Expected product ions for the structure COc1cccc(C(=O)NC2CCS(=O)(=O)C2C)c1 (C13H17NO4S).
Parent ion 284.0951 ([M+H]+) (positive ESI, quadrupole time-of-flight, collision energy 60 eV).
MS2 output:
135.0456:9[C8H7O2+] 107.0496:29[C7H7O+] 92.0260:82[C6H4O+] 79.0549:5[C6H7+] 77.0391:100[C6H5+] 63.0236:2[C5H3+]
